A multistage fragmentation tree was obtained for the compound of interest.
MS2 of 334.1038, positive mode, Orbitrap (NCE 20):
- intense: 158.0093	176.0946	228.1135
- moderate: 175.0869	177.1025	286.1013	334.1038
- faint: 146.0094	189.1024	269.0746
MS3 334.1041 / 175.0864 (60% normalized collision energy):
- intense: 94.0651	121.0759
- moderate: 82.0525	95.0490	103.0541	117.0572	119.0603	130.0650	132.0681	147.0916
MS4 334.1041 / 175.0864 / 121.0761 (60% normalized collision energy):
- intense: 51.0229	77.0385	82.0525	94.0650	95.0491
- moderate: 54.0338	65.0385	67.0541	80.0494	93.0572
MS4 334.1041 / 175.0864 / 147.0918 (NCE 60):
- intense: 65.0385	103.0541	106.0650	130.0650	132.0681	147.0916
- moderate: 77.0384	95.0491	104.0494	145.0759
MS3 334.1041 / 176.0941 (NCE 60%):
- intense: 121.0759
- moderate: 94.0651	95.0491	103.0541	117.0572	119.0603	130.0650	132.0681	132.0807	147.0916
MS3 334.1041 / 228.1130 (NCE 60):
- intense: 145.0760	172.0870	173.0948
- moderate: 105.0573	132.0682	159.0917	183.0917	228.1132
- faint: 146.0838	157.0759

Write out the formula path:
C16H20N3OS2+, minus C6H9NS2 gives C10H11N2O+, minus C3H2O gives C7H9N2+
C16H20N3OS2+, minus C6H9NS2 gives C10H11N2O+, minus CO gives C9H11N2+
C16H20N3OS2+, minus C6H8NS2 gives C10H12N2O+
1. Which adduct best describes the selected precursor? [M+H]+
2. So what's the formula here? C16H19N3OS2
3. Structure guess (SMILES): CSCc1cnc(CNc2ccc3c(c2)CCCC(=O)N3)s1
